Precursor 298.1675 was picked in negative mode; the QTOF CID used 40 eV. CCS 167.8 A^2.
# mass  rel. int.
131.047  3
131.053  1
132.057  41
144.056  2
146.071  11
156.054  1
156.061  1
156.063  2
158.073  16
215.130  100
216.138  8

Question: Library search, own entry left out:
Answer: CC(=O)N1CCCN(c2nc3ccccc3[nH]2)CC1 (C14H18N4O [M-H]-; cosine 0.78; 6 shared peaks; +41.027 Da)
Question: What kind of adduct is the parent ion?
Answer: [M-H]-
Question: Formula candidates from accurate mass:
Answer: C8H23ClFN9 (-0.4 ppm), C16H21N5O (+0.6 ppm), C12H26FNO6 (+1.2 ppm), C16H29NS2 (+2.1 ppm), C15H25NO5 (+5.0 ppm); 17 CHNOPSFCl formulas within 10 ppm
Question: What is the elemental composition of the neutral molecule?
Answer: C16H21N5O
Question: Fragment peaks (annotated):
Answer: 215.130 C12H15N4-; 158.073 C9H8N3-; 146.071 C8H8N3-; 132.057 C7H6N3-; 131.047 C7H5N3-
Question: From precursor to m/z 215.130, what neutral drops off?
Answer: C4H5NO
Question: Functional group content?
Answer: urea; benzene ring; imidazole
Question: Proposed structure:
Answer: O=C(NC1CC1)N1CCCN(c2nc3ccccc3[nH]2)CC1
